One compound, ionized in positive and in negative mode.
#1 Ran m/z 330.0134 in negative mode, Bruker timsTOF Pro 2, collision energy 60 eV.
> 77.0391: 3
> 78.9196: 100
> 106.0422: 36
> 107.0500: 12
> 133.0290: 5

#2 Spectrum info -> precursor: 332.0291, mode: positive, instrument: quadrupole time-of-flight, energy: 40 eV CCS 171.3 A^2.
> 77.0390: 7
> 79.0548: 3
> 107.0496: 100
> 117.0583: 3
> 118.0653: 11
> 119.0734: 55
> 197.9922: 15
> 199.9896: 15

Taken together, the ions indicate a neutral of 331.0207 from 330.0134 as [M-H]-, 331.0218 from 332.0291 as [M+H]+.
{"formula": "C16H14BrNO2", "fragments": "from the [M+H]+ precursor, 197.9922 C8H9BrN+; 119.0734 C8H9N+; 118.0653 C8H8N+; 107.0496 C7H7O+; 77.0390 C6H5+", "smiles": "O=C(Cc1cccc(O)c1)N1CCc2cc(Br)ccc21", "name": "1-(5-bromo-2,3-dihydro-1H-indol-1-yl)-2-(3-hydroxyphenyl)ethan-1-one"}
